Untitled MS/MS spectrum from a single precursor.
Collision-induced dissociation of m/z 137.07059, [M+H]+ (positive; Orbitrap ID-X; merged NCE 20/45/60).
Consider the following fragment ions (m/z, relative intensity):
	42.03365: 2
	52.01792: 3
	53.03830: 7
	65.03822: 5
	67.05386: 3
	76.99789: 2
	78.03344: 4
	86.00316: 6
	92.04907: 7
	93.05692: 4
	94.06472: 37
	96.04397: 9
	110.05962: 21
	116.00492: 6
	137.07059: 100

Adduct [M+H]+ -> M = 137.07059 - 1.0073 = 136.0633 Da
The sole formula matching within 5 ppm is C7H8N2O, at -2.6 ppm with RDBE 5.
Key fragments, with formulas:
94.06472 C6H8N+, loss of isocyanic acid (CHNO)
93.05692 C6H7N+, loss of CH2NO
92.04907 C6H6N+, loss of formamide (or NH3 + CO) (CH3NO)
86.00316 C6N+, loss of CH9NO
78.03344 C5H4N+, loss of C2H5NO
On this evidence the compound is 6-Methylnicotinamide (C7H8N2O), SMILES c1cc(C)ncc1C(N)=O.
